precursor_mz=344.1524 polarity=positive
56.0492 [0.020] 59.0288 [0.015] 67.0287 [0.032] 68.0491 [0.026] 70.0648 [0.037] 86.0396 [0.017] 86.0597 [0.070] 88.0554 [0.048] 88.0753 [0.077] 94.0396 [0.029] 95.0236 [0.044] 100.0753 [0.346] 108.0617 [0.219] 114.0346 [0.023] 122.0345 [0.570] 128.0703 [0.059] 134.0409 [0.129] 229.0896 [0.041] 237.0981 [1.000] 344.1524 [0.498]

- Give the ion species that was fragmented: [M+H]+
- Elemental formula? C14H19F2N5O3
- Annotate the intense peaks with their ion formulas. 237.0981 C10H13N4O3+; 134.0409 C5H6F2NO+; 122.0345 C5H4N3O+; 108.0617 C4H8F2N+; 100.0753 C5H10NO+
- SMILES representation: O=C(Cn1cc(NC(=O)N2CCC(F)(F)C2)cn1)N1CCOCC1
- MS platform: Orbitrap ID-X
- CE: merged NCE 20/30/60
